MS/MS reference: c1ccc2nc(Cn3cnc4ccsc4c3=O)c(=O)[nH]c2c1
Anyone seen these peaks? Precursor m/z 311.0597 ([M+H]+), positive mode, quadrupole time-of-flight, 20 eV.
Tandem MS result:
{"x": [131.0604, 153.0120, 159.0556, 311.0596],
 "rel": [7.9, 52.7, 100.0, 79.8]}
